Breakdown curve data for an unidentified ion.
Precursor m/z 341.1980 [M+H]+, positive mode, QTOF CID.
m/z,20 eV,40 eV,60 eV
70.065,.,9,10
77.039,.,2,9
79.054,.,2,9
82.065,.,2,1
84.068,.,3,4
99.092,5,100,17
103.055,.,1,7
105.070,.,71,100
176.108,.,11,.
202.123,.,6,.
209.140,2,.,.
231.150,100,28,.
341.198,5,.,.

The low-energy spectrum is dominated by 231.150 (C14H19N2O+), the high-energy spectrum by 105.070 (C8H9+).
Major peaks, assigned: 231.150 C14H19N2O+, 176.108 C11H14NO+, 105.070 C8H9+, 99.092 C5H11N2+. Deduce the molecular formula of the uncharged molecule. C19H24N4O2. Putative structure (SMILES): Cc1ccccc1CC(=O)N1CCN(Cc2nc(C3CC3)no2)CC1.
